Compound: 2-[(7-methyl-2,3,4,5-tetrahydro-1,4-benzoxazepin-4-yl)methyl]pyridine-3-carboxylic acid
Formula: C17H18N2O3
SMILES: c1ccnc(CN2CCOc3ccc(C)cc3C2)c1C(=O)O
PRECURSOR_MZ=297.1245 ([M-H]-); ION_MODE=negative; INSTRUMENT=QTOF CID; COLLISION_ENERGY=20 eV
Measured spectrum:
297.126 (100%) C17H17N2O3-
253.135 (40%) C16H17N2O-
210.092 (2%) C14H12NO-
177.067 (12%) C9H9N2O2-
160.077 (5%) C10H10NO-
133.077 (88%) C8H9N2-
121.065 (11%) C8H9O-
120.057 (2%) C8H8O-
119.061 (3%) C7H7N2-
92.051 (65%) C6H6N-
